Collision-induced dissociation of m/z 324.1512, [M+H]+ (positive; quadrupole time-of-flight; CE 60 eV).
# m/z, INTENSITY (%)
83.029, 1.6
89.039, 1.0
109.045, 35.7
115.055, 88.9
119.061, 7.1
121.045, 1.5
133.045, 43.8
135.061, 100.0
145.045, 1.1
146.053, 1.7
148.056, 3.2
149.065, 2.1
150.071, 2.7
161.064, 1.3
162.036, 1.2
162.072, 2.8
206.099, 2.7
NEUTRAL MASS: 323.1434
FORMULA: C19H18FN3O
RDBE: 12
GROUPS: amide; benzene ring; imidazole; aryl fluoride
SMILES: N(CCn1cnc2ccccc21)C(=O)C1(c2ccc(F)cc2)CC1
NAME: N-[2-(1H-1,3-benzodiazol-1-yl)ethyl]-1-(4-fluorophenyl)cyclopropane-1-carboxamide
